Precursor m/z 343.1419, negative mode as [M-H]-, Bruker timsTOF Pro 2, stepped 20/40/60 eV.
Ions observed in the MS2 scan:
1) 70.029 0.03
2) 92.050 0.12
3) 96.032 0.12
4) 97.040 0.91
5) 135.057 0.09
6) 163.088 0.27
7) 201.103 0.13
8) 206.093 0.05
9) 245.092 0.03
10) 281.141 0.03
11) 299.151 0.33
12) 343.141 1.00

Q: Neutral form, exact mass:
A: 344.1485
Q: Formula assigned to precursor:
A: C17H19N4O4-
Q: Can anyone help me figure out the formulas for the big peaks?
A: 299.151 C16H19N4O2-; 201.103 C12H13N2O-; 163.088 C9H11N2O-; 97.040 C4H5N2O-; 92.050 C6H6N-
Q: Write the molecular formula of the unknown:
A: C17H20N4O4
Q: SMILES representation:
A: CCc1nc(C2(NC(=O)c3ccc(C(=O)O)c(C)n3)CCCC2)no1
Q: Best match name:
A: 6-{[1-(5-ethyl-1,2,4-oxadiazol-3-yl)cyclopentyl]carbamoyl}-2-methylpyridine-3-carboxylic acid
